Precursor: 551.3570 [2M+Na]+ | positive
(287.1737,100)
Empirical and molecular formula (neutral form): C15H24N2O2. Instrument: Bruker timsTOF Pro 2. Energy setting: stepped 20/40/60 eV. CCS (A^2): 234.3.
